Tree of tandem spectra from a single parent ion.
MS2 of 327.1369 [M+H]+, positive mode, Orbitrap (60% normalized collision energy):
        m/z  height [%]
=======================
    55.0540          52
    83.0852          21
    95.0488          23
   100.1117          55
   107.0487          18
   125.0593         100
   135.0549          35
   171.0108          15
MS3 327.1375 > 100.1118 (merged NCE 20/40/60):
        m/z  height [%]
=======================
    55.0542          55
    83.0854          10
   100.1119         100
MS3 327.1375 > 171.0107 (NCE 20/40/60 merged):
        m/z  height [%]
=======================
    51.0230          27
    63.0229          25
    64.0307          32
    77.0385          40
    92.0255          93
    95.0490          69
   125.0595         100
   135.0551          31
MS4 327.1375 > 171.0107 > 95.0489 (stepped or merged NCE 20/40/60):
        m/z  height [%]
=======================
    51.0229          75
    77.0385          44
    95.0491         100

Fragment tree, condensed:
C15H23N2O4S+ -(C9H9NO4S)-> C6H14N+
C15H23N2O4S+ -(C8H16N2O)-> C7H7O3S+ -(CO2S)-> C6H7O+
Formula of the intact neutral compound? C15H22N2O4S
Structure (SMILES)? c1cc(OC)cc(S(=O)(=O)NCC(=O)N2CCCCC2C)c1
